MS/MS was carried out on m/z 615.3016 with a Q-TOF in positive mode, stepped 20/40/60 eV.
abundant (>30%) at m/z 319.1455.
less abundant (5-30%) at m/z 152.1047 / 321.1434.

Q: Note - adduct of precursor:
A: [2M+Na]+
Q: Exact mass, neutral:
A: 296.1558
Q: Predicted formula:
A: C15H24N2O2S
Q: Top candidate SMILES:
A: O=C(NCCCc1cccs1)N1CCCCC1CCO
